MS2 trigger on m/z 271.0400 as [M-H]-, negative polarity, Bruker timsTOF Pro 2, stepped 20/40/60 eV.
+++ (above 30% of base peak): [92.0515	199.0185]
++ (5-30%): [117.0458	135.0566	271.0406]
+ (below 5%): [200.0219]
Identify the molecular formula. C10H12N2O5S. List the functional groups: carboxylic acid, amide, sulfonamide, benzene ring. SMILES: NC(=O)c1ccc(S(=O)(=O)NCCC(=O)O)cc1.
